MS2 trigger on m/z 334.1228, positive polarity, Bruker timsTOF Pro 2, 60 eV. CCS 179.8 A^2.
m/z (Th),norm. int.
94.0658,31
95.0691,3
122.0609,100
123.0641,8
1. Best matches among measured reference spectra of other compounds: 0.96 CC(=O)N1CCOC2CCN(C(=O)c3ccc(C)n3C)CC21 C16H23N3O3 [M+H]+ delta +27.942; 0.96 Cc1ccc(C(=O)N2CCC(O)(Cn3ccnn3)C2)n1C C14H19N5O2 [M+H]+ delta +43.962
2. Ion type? [M+H]+
3. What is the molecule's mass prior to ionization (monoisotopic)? 333.1147
4. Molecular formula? C16H19N3O3S
5. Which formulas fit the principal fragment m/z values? 122.0609 C7H8NO+, 94.0658 C6H8N+
6. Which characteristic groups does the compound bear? aniline nitrogen; sulfonamide; benzene ring; imidazole; alkyne
7. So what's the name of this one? N-methyl-N-[4-(prop-2-yn-1-yloxy)phenyl]-1-(propan-2-yl)-1H-imidazole-4-sulfonamide
8. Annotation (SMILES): C#CCOc1ccc(N(C)S(=O)(=O)c2cn(C(C)C)cn2)cc1
